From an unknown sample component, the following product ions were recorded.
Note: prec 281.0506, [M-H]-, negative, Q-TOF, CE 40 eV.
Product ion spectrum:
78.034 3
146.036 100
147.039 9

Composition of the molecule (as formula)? C14H10N4OS. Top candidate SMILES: O=C(Nc1nc(-c2ccccc2)ns1)c1ccncc1.
